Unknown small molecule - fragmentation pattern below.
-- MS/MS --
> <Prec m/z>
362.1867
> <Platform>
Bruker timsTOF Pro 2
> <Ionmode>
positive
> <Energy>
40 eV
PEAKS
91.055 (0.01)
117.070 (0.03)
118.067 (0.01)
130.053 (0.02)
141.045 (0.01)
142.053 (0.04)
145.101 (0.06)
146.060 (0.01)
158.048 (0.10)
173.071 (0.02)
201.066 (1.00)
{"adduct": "[M+H]+", "formula": "C22H23N3O2", "smiles": "COc1ccc(-n2ccc(C(=O)NCC3(C)Cc4ccccc4C3)n2)cc1"}
